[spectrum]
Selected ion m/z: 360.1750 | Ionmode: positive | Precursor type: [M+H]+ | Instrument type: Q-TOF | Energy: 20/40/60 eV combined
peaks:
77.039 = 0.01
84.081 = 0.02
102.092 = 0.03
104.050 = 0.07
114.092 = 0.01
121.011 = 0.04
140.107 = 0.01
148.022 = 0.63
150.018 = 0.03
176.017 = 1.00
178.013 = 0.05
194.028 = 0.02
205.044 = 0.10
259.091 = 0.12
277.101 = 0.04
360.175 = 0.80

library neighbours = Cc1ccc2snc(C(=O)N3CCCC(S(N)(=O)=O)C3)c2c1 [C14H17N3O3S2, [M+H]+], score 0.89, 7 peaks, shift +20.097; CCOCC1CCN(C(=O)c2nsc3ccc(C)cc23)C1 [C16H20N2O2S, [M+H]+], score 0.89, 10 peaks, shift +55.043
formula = C19H25N3O2S
fragments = 259.091 C14H15N2OS+; 205.044 C10H9N2OS+; 176.017 C9H6NOS+; 148.022 C8H6NS+
diagnostic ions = 84.081 = tetrahydropyridinium (piperidine type)
rdbe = 9
smiles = Cc1ccc2snc(C(=O)N3CCC(N4CCCOCC4)CC3)c2c1
name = 5-methyl-3-[4-(1,4-oxazepan-4-yl)piperidine-1-carbonyl]-1,2-benzothiazole
